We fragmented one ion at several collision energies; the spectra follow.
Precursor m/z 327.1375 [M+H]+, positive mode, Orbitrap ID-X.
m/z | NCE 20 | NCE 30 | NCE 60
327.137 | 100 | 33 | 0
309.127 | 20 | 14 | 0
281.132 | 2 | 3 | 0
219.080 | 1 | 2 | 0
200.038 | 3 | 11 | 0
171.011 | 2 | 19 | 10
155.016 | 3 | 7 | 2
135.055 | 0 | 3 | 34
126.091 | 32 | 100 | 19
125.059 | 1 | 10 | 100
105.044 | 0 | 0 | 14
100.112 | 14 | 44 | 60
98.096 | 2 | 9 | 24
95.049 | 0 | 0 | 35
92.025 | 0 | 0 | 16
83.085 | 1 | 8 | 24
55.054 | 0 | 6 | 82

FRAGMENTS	309.127 C15H21N2O3S+; 200.038 C8H10NO3S+; 171.011 C7H7O3S+; 126.091 C7H12NO+; 100.112 C6H14N+; 98.096 C6H12N+; 95.049 C6H7O+; 92.025 C6H4O+
FORMULA	C15H22N2O4S
SMILES	C(=O)(CNS(=O)(=O)c1cccc(OC)c1)N1CCCCCC1
